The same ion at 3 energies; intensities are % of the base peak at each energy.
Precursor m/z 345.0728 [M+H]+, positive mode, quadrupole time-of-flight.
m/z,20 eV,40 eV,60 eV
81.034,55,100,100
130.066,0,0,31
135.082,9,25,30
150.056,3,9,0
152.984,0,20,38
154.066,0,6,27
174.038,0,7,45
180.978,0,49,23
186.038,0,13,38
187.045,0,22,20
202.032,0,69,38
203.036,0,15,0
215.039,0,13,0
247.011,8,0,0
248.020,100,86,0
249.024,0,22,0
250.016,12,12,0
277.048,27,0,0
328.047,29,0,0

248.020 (C12H10NOS2+) is most intense at low collision energy but is overtaken by 81.034 (C5H5O+) at high collision energy.
Formula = C17H16N2O2S2
Smiles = O=C(NCc1ccco1)c1c(-n2cccc2)sc2c1CCSC2
